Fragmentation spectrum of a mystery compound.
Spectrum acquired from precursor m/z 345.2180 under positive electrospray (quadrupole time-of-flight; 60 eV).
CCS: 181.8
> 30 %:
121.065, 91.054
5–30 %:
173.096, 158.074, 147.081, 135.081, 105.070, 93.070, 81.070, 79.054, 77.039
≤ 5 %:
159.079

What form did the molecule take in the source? [M+H]+. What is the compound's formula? C20H28N2O3. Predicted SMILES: c1c(CC2(C(=O)NCCCC(N)=O)CC3CCC2C3)cccc1OC.
